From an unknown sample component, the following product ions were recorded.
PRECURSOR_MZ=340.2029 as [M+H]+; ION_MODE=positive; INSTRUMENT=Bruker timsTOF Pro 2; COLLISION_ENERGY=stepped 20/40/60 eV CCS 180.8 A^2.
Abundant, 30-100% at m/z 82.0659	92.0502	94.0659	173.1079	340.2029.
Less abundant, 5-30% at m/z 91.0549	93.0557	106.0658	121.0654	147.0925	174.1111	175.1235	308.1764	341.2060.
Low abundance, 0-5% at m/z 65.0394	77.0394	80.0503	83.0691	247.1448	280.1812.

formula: C20H25N3O2
name: (2R)-2-methoxy-2-phenyl-N-{1-[(pyridin-3-yl)methyl]piperidin-4-yl}acetamide
smiles: COC(C(=O)NC1CCN(Cc2cccnc2)CC1)c1ccccc1
